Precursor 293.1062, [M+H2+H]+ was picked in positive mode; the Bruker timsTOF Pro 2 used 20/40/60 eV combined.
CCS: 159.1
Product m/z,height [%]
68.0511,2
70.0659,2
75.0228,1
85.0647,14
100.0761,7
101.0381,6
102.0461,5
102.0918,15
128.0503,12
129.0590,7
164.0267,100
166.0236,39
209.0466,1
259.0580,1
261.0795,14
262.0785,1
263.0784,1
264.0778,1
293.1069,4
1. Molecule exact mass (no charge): 290.0822
2. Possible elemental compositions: C10H12F2N4O4 (+2.1 ppm), C15H15ClN2O2 (+3.7 ppm), C8H18O11 (-5.6 ppm), C9H16F2O8 (+6.7 ppm); 48 CHNOPSFCl formulas within 10 ppm
3. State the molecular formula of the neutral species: C15H15ClN2O2
4. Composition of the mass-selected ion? C15H18ClN2O2+
5. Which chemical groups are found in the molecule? amide; methoxy; benzene ring; indole; aryl chloride; alkyne
6. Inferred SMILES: C#CC(COC)NC(=O)Cc1c[nH]c2cccc(Cl)c12
